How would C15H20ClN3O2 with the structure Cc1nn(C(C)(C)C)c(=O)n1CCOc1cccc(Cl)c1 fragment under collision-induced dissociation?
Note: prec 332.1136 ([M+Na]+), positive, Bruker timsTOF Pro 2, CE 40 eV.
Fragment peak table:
106.037 , 100 C3H5N3Na+; 105.034 , 82 C7H5O+; 136.049 , 52 C4H7N3NaO+; 189.045 , 34; 149.059 , 32; 264.013 , 8
CCS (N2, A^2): 176.7
